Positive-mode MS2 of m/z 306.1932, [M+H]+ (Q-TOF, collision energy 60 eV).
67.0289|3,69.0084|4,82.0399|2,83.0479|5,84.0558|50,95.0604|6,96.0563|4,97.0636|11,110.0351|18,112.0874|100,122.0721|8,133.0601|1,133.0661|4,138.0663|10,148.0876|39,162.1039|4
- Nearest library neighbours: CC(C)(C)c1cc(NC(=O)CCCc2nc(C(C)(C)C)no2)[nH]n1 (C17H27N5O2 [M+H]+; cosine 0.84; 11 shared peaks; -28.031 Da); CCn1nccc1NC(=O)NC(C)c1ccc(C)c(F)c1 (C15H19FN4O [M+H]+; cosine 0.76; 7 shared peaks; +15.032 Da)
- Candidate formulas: C15H23N5O2 (+2.5 ppm), C13H28N3O3P (-3.0 ppm), C15H31NOS2 (+4.0 ppm), C14H27NO6 (+6.8 ppm); 10 CHNOPSFCl formulas within 10 ppm
- Suggest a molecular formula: C15H23N5O2
- Which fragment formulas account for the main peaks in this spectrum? 148.0876 C8H10N3+, 138.0663 C6H8N3O+, 112.0874 C5H10N3+, 110.0351 C4H4N3O+, 84.0558 C3H6N3+
- Count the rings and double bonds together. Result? 7
- Name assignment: 4-(3-tert-butyl-1,2,4-oxadiazol-5-yl)-N-(3-ethyl-1H-pyrazol-5-yl)butanamide
- Identify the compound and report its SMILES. CCc1cc(NC(=O)CCCc2nc(C(C)(C)C)no2)[nH]n1
